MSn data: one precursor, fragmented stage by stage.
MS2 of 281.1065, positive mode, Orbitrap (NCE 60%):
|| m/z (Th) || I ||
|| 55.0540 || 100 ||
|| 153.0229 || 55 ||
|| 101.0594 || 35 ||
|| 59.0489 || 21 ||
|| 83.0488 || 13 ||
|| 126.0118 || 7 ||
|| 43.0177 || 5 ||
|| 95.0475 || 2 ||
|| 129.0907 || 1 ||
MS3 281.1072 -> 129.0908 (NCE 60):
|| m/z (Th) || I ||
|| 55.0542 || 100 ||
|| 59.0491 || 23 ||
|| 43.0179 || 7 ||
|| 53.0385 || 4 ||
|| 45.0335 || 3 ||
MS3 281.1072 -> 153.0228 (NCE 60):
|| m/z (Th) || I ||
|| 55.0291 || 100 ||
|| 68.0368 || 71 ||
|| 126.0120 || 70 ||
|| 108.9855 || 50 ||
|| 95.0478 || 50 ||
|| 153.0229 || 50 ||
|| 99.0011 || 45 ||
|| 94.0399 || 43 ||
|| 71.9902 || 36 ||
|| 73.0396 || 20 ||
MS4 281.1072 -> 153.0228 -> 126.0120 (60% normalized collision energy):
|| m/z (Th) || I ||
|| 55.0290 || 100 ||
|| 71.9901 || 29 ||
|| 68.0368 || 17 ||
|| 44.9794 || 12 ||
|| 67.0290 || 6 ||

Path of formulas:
C12H17N4O2S+ -(C5H4N4S)-> C7H13O2+
C12H17N4O2S+ -(C7H12O2)-> C5H5N4S+ -(CHN)-> C4H4N3S+
adduct: [M+H]+
formula: C12H16N4O2S
smiles: CCOC(=O)CCC(C)Sc1nc2ncncc2[nH]1
name: ethyl 4-(7H-purin-8-ylsulfanyl)pentanoate
